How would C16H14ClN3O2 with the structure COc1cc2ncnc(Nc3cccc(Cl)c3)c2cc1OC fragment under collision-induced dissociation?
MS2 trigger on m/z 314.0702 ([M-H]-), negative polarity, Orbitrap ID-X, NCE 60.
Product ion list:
mz:256.0275, h:100, label:C13H7ClN3O-
mz:220.0511, h:35
mz:284.0222, h:19, label:C14H7ClN3O2-
mz:270.0424, h:13, label:C14H9ClN3O-
mz:268.0276, h:12, label:C14H7ClN3O-
mz:298.0372, h:10, label:C15H9ClN3O2-
mz:192.0560, h:9
mz:228.0326, h:7
